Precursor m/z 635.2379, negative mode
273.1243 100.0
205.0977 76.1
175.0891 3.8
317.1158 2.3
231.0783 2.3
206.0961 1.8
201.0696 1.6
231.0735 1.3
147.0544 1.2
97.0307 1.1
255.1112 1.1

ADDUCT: [2M-H]-
FORMULA: C16H18N2O5
PRECURSOR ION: C32H35N4O10-
GROUPS: carboxylic acid; amide; benzene ring
SMILES: c1(NC(=O)C2CCCO2)ccc(NC(=O)C2(C(=O)O)CC2)cc1
NAME: 1-{[4-(oxolane-2-amido)phenyl]carbamoyl}cyclopropane-1-carboxylic acid
INSTRUMENT: Bruker timsTOF Pro 2
COLLISION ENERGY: 60 eV
CCS: 262.9
